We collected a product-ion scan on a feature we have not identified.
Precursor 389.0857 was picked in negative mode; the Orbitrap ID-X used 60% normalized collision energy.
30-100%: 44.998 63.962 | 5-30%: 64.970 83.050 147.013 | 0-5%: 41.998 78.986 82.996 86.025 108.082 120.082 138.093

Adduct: [M+HCOO]-
Neutral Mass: 344.0864
Precursor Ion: C15H21N2O6S2-
Fragments: 147.013 C5H7O3S-, 83.050 C5H7O-, 82.996 C4H3S-, 64.970 HO2S-, 63.962 O2S-
Formula: C14H20N2O4S2
Rdbe: 6
Groups: urea, morpholine, thiophene
Smiles: O=C(NCc1cccs1)N1CCOC2(CCS(=O)(=O)CC2)C1
